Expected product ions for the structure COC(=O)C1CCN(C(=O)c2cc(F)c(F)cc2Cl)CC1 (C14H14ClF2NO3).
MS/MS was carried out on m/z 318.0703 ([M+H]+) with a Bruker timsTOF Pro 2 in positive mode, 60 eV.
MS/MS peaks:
146.981 1.00 (C6H2ClF2+); 174.981 0.84 (C9H2ClNO+); 96.985 0.23; 112.013 0.13 (C6H2F2+);
175.980 0.03; 175.992 0.02
Collision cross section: 165.6
